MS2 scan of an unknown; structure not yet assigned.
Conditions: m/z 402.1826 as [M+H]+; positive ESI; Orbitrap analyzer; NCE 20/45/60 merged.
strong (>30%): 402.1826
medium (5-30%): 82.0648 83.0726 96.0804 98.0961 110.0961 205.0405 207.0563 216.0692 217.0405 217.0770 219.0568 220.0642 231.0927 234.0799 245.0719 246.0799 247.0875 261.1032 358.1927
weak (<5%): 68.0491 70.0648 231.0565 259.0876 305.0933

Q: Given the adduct [M+H]+, what is the neutral mass? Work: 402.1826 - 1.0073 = 401.1753 Da.
52 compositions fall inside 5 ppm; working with C21H24FN3O4 (+0.6 ppm; RDBE 11).
Identify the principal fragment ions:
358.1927 C20H25FN3O2+, loss of carbon dioxide (CO2)
261.1032 C14H14FN2O2+, loss of C7H11NO2
231.0927 C13H12FN2O+, loss of C8H13NO3
110.0961 C7H12N+, loss of C14H13FN2O4
96.0804 C6H10N+, loss of C15H15FN2O4
Proposed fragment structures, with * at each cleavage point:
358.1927 *c1cn(C2CC2)c2c(OC)c(N3CC4CCCNC4C3)c(F)cc2c1=O
110.0961 *CC1CCCNC1C*
Final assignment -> Moxifloxacin, C21H24FN3O4, c12cc(F)c(N3CC4CCCNC4C3)c(OC)c1n(C1CC1)cc(C(=O)O)c2=O
Chemotaxonomic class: Organoheterocyclic compounds > Quinolines and derivatives > Quinoline carboxylic acids
